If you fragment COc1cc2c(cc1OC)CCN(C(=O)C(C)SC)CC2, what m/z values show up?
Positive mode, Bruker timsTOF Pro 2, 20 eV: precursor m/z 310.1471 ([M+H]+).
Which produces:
310.1472  651 (C16H24NO3S+)
262.1433  28 (C15H20NO3+)
208.1337  1000 (C12H18NO2+)
206.1176  69 (C12H16NO2+)
75.0259  99 (C3H7S+)
